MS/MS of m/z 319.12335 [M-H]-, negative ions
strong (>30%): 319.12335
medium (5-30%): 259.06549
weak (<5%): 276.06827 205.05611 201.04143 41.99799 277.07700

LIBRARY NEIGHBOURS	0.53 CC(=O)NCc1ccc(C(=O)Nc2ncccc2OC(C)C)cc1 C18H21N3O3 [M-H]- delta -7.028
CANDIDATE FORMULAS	C15H20N4O2S (-0.2 ppm), C23H16N2 (-2.3 ppm), C12H21FN4O3S (-3.8 ppm), C14H24O6S (+4.0 ppm); 23 CHNOPSFCl formulas within 5 ppm
FORMULA	C15H20N4O2S
FRAGMENTS	276.06827 C12H12N4O2S-; 259.06549 C12H11N4OS-
RDBE	8
GROUPS	aniline nitrogen, thioether, benzene ring
SMILES	CCCSc1n[nH]c(=O)nc1Nc1ccccc1OC(C)C
INSTRUMENT	Orbitrap ID-X
COLLISION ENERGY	NCE 20%
